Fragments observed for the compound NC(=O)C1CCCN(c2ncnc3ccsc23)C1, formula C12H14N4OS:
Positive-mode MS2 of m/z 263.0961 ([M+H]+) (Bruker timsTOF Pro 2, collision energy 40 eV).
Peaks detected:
large [30-100%]: 152.0284, 153.0123, 164.0282, 190.0434, 218.0755, 263.0963. medium [5-30%]: 137.0171, 178.0442.
